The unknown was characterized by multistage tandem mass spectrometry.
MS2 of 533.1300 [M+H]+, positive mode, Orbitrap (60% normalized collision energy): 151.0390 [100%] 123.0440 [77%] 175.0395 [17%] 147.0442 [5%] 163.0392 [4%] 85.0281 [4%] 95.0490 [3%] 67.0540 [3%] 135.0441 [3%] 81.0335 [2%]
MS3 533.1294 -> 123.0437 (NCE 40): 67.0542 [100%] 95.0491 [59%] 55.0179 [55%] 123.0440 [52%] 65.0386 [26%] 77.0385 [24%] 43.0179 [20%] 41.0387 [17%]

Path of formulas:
C25H25O13+ -(C18H18O11)-> C7H7O2+
Q: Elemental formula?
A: C25H24O13
Q: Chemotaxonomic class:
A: Phenylpropanoids and polyketides > Isoflavonoids > Furanoisoflavonoids
Q: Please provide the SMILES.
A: O1COc2cc3c(cc21)C1COc2cc(OC4OC(COC(=O)CC(=O)O)C(O)C(O)C4O)ccc2C1O3
